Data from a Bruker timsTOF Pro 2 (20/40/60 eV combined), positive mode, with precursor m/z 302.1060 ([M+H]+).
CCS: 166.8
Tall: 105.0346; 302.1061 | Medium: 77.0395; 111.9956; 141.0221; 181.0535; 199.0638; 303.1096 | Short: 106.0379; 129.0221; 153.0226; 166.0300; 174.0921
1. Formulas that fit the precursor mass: C16H16ClN3O (+1.8 ppm), C14H21ClNO2P (-3.7 ppm), C11H16FN5O2S (-7.1 ppm); 38 CHNOPSFCl formulas within 10 ppm
2. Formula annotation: C16H16ClN3O
3. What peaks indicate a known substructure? 105.0346 = benzoyl; 77.0395 = phenyl
4. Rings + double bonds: 10
5. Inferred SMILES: O=C(NC1CCN(c2ncccc2Cl)C1)c1ccccc1
